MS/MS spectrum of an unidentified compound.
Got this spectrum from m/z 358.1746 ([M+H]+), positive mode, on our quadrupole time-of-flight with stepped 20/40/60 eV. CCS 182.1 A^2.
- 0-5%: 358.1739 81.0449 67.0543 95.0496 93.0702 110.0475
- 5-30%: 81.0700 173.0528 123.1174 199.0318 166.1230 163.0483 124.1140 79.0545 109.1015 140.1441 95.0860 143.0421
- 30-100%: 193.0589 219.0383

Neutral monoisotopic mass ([M+H]+): 358.1746 - 1.0073 = 357.1673 Da
Considering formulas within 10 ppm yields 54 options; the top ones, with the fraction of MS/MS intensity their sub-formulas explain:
C17H22F3N3O2 +2.6 ppm, 97%
C15H19N9O2 +3.2 ppm, 94%
C20H21F2N3O +5.8 ppm, 95%
C14H23N5O6 +7.0 ppm, 94%
Fragments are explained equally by C17H22F3N3O2 and C20H21F2N3O; identified formula C17H22F3N3O2 (+2.6 ppm, RDBE 7).
Diagnostic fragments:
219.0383 C8H6F3N2O2+, loss of C9H17N
199.0318 C8H5F2N2O2+, loss of C9H18FN
193.0589 C7H8F3N2O+, loss of C10H15NO
166.1230 C10H16NO+, loss of C7H7F3N2O
163.0483 C6H6F3N2+, loss of C11H17NO2
124.1140 C8H14N+, loss of C9H9F3N2O2
123.1174 C9H15+, loss of C8H8F3N3O2
81.0700 C6H9+, loss of C11H14F3N3O2
79.0545 C6H7+, loss of C11H16F3N3O2
Fragment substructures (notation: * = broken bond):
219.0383 *C(=O)Nc1cccn(CC(F)(F)F)c1=O
193.0589 *Nc1cccn(CC(F)(F)F)c1=O
166.1230 *C(=O)N1CC2(CCC2)C1C(C)C
123.1174 *CC1(C(*)C(C)C)CCC1
We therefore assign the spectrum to CC(C)C1N(C(=O)Nc2cccn(CC(F)(F)F)c2=O)CC12CCC2, a compound of formula C17H22F3N3O2.
